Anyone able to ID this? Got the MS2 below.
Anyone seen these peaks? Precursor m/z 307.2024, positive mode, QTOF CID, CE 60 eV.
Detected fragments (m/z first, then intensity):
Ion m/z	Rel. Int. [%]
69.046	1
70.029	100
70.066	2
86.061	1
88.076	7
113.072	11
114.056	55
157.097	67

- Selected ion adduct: [M+H]+
- Give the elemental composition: C17H26N2O3
- Canonical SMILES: c1c(OCCNC(=O)N2CCOCC2)cccc1C(C)(C)C
